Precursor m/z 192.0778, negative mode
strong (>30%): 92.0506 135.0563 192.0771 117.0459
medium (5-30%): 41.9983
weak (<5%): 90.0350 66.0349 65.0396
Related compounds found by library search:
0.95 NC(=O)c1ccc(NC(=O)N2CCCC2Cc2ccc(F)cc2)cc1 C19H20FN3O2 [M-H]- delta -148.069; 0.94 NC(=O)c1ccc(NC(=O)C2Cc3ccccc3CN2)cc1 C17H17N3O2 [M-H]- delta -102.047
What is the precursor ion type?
[M-H]-
Give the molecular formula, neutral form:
C9H11N3O2
Are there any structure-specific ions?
41.9983 = cyanate
Which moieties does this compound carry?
amide; primary amine; benzene ring
Exam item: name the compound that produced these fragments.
4-(2-aminoacetamido)benzamide
Translate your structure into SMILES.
NCC(=O)Nc1ccc(C(N)=O)cc1
Which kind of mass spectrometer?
Orbitrap ID-X, MSn scans merged into one pseudo-MS2
Energy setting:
NCE 20/30/40/60 merged
